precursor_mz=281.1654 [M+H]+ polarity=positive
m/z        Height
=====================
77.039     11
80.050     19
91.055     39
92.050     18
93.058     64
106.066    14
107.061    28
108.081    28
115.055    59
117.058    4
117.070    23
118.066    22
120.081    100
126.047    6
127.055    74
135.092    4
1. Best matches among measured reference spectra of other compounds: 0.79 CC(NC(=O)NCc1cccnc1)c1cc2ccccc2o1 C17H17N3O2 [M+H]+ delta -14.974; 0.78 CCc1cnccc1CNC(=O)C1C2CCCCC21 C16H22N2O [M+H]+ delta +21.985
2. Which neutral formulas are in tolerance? C10H22ClFN6 (+1.0 ppm), C18H20N2O (+2.0 ppm), C8H18F2N8O (+3.4 ppm), C13H26FO3P (-8.0 ppm); 14 CHNOPSFCl formulas within 10 ppm
3. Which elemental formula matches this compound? C18H20N2O
4. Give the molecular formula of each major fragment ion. 127.055 C10H7+; 120.081 C8H10N+; 115.055 C9H7+; 93.058 C6H7N+; 91.055 C7H7+
5. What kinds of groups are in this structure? amide, benzene ring, pyridine
6. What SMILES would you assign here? CCc1cnccc1CNC(=O)C1CC1c1ccccc1
7. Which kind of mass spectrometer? Bruker timsTOF Pro 2
8. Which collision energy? 60 eV
9. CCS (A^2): 179.0
